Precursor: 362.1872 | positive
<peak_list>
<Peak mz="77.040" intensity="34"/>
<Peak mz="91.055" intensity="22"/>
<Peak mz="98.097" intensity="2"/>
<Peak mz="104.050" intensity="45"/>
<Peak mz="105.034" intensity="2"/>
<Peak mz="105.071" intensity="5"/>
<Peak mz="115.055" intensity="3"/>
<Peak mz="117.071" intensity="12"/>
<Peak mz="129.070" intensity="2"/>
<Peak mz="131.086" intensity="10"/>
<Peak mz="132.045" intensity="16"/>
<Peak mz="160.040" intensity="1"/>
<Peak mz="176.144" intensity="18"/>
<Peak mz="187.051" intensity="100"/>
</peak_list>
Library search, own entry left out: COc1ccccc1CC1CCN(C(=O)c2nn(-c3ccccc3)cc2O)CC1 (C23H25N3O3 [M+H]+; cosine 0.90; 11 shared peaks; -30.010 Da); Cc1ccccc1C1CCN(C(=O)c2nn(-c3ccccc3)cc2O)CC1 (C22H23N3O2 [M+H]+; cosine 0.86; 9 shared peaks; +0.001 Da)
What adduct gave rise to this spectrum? [M+H]+
Possible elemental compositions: C15H28F4NO2P (+1.5 ppm), C22H23N3O2 (+2.5 ppm), C13H30F2N3O2PS (+9.6 ppm); 57 CHNOPSFCl formulas within 10 ppm
Anyone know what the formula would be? C22H23N3O2
Identify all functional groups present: amide, benzene ring, pyrazole
Which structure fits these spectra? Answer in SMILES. O=C(c1nn(-c2ccccc2)cc1O)N1CCCC(c2ccccc2)CC1
Instrument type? Bruker timsTOF Pro 2
CE: 60 eV
CCS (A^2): 189.0
